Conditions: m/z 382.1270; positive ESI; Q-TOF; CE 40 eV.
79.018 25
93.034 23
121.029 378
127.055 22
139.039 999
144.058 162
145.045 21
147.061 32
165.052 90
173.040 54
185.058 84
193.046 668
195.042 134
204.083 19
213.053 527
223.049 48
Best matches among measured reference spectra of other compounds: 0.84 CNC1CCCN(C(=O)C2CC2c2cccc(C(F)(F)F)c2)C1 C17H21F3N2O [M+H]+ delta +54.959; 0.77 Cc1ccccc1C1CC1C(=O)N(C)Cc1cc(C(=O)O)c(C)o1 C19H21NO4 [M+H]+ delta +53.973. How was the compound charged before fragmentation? [M+H]+. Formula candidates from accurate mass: C12H24ClF3N3O3P (+0.3 ppm), C22H20FNO2S (-0.4 ppm), C19H18F3NO4 (+2.4 ppm); 122 CHNOPSFCl formulas within 10 ppm. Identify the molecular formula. C19H18F3NO4. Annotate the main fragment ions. 213.053 C11H8F3O+; 193.046 C11H7F2O+; 139.039 C7H7O3+. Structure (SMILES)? o1c(CN(C)C(=O)C2CC2c2ccccc2C(F)(F)F)cc(C(=O)O)c1C.
